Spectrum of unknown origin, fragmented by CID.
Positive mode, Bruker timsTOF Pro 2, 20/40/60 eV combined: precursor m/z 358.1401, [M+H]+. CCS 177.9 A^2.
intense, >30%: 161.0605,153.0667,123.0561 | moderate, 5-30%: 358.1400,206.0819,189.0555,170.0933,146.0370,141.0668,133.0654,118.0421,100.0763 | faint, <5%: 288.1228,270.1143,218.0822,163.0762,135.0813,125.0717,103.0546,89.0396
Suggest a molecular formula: C18H19N3O5. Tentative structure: COc1ccc2c(CC(=O)NC3(c4ncon4)CCOCC3)coc2c1. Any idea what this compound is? 2-(6-methoxy-1-benzofuran-3-yl)-N-[4-(1,2,4-oxadiazol-3-yl)oxan-4-yl]acetamide.
